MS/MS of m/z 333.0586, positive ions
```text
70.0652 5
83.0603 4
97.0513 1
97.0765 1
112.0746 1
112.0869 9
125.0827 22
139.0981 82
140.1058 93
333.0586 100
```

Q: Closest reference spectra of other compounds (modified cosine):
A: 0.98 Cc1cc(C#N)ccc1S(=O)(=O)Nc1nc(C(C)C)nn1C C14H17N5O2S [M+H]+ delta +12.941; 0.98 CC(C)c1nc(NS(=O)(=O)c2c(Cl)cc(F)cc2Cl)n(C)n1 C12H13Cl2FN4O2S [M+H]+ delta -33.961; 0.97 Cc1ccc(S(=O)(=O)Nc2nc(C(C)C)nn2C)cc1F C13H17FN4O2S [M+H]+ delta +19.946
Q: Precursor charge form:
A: [M+H]+
Q: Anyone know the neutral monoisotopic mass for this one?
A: 332.0510
Q: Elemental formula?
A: C12H14ClFN4O2S
Q: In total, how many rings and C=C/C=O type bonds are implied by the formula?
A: 7
Q: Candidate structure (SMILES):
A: CC(C)c1nc(NS(=O)(=O)c2cc(F)ccc2Cl)n(C)n1
Q: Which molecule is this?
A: 2-chloro-5-fluoro-N-[1-methyl-3-(propan-2-yl)-1H-1,2,4-triazol-5-yl]benzene-1-sulfonamide
Q: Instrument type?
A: Bruker timsTOF Pro 2
Q: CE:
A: 20/40/60 eV combined
Q: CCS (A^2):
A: 168.6
